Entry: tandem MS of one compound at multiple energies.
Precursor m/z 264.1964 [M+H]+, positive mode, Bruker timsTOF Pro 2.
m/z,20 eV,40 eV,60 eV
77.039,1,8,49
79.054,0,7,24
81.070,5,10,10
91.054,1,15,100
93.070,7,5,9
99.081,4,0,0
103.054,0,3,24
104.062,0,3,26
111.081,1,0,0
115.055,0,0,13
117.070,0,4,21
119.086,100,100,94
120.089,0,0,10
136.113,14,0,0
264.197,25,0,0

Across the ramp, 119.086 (C9H11+) is the base peak at the low end and 91.054 (C7H7+) at the high end.
FORMULA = C16H25NO2
SMILES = Cc1cccc(CNC2(CCO)CCOCC2)c1C
